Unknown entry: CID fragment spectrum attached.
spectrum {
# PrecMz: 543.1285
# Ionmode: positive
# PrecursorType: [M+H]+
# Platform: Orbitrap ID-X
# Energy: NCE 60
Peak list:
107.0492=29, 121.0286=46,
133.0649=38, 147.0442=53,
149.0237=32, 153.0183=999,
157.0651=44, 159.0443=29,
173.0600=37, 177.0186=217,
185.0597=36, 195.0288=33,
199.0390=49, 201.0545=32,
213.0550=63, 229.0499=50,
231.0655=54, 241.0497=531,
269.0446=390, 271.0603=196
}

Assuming [M+H]+, subtracting the adduct gives 543.1285 - 1.0073 = 542.1212 Da for the neutral.
Within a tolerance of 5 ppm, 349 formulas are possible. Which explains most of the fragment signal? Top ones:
C30H22O10 -0.1 ppm, 100%
C26H18F4N4O5 -0.2 ppm, 100%
C24H15FN10O5 +0.2 ppm, 100%
C28H24F2O7S +0.3 ppm, 100%
Fragment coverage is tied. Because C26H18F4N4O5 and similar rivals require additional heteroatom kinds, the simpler C30H22O10 is chosen (-0.1 ppm; RDBE 20).
MS2 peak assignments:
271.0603 C15H11O5+, loss of C15H12O5
269.0446 C15H9O5+, loss of C15H14O5
241.0497 C14H9O4+, loss of C16H14O6
177.0186 C9H5O4+, loss of C21H18O6
153.0183 C7H5O4+, loss of C23H18O6
Structural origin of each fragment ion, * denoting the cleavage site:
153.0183 *Oc1cc(O)cc(O)c1C(*)=O
The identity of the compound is O=C1CC(c2ccc(O)cc2)Oc2c1c(O)cc(O)c2C1C(=O)c2c(O)cc(O)cc2OC1c1ccc(O)cc1, formula C30H22O10.
